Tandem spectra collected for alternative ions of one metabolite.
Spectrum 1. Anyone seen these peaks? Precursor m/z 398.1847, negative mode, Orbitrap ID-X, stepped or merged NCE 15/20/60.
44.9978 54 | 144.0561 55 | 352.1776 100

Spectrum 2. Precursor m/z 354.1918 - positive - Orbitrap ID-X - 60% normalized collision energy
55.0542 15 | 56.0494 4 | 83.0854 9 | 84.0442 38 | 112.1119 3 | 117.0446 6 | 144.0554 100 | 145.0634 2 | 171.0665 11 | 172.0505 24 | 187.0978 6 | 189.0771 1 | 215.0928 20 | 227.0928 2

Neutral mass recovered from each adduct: 353.1865 from 398.1847 as [M+HCOO]-, 353.1845 from 354.1918 as [M+H]+.
Formula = C19H23N5O2
Fragments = from the [M+HCOO]- precursor, 352.1776 C19H22N5O2-; 144.0561 C8H6N3-
Smiles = O=C(NC1CCN(C2CCCCC2)C1=O)c1ccnc(-c2ncc[nH]2)c1
